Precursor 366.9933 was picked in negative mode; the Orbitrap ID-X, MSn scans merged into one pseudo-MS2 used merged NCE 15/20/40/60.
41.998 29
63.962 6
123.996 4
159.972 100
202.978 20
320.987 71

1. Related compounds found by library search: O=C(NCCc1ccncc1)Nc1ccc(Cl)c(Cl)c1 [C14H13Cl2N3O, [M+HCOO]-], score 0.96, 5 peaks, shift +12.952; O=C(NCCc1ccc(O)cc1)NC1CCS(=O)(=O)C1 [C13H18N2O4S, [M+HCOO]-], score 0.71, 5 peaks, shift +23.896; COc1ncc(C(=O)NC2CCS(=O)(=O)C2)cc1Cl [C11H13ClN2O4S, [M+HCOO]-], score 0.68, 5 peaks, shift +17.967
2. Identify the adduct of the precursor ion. [M+HCOO]-
3. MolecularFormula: C11H12Cl2N2O3S
4. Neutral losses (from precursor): CH2O2 (formic acid from the adduct) to 320.987
5. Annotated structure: N(C(=O)Nc1ccc(Cl)c(Cl)c1)C1CCS(=O)(=O)C1
6. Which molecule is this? 1-(3,4-dichlorophenyl)-3-(1,1-dioxidotetrahydrothiophen-3-yl)urea
